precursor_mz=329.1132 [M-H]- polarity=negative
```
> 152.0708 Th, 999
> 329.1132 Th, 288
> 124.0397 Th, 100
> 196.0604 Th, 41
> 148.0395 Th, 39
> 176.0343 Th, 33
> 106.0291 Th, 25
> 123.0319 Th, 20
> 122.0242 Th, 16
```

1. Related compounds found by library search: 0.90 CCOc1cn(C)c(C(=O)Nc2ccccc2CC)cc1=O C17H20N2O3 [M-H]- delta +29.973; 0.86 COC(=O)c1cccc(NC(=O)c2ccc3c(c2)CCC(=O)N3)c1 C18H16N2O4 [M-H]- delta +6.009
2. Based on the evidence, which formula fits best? C17H18N2O5
3. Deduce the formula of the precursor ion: C17H17N2O5-
4. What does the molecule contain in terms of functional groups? amide; benzene ring; pyridine
5. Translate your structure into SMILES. O(CC)c1cn(C)c(C(=O)NCc2ccc3c(c2)OCO3)cc1=O
6. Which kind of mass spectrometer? Orbitrap ID-X
7. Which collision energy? 20% (normalized)
